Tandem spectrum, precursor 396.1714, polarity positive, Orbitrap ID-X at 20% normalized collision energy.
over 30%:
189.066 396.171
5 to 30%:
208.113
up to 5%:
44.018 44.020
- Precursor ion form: [M+H]+
- Possible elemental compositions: C22H22FN3O3 (-1.0 ppm), C12H28F2N3O7P (+2.1 ppm), C16H28Cl2FN5O (-3.5 ppm), C16H27ClFN3O5 (+4.5 ppm); 48 CHNOPSFCl formulas within 5 ppm
- Best-fit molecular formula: C22H22FN3O3
- What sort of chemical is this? Carbonyl compounds
- State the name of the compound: Ketanserin
- Structure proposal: O=C(c1ccc(F)cc1)C1CCN(CCn2c(=O)[nH]c3ccccc3c2=O)CC1
